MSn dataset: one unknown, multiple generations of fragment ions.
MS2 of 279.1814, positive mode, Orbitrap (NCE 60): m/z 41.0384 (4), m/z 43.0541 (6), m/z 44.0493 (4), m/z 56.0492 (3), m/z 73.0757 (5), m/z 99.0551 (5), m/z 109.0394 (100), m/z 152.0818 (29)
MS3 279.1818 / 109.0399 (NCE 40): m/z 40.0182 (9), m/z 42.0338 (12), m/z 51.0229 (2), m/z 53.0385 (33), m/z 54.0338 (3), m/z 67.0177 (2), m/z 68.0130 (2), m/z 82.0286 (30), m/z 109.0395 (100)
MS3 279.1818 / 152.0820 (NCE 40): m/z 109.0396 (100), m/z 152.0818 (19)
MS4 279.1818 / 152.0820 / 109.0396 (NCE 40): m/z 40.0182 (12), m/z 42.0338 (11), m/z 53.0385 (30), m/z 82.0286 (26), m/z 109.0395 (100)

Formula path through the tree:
C14H23N4O2+, minus C9H18N2O gives C5H5N2O+
C14H23N4O2+, minus C7H13NO gives C7H10N3O+, minus C2H5N gives C5H5N2O+
adduct	[M+H]+
formula	C14H22N4O2
smiles	CCC(CC)n1ncc(C(=O)N2CCNC(=O)C2)c1C
